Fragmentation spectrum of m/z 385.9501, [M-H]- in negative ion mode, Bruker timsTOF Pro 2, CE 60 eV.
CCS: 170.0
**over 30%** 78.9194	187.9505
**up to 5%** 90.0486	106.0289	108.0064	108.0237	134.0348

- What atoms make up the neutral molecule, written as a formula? C14H11BrFNO4S
- Structure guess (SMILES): Cc1ccc(C(=O)O)cc1S(=O)(=O)Nc1ccc(F)cc1Br
